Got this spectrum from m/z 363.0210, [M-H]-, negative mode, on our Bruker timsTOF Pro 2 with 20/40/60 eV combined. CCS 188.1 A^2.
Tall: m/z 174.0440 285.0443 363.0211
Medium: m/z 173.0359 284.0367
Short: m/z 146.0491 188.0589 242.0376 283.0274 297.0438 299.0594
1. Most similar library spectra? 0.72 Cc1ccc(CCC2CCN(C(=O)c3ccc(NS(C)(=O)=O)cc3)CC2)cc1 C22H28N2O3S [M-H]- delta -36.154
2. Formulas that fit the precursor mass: C16H13ClN2O4S (-0.5 ppm), C20H5ClN6 (+5.1 ppm), C16H10ClFN2O5 (+5.6 ppm), C14H16Cl2FN2O2P (-7.6 ppm), C9H7ClF2N8O4 (+9.9 ppm); 170 CHNOPSFCl formulas within 10 ppm
3. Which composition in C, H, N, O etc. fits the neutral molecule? C16H13ClN2O4S
4. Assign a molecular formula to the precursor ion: C16H12ClN2O4S-
5. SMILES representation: CS(=O)(=O)Cc1nc2ccc(Oc3ccc(Cl)cc3)cc2c(=O)[nH]1
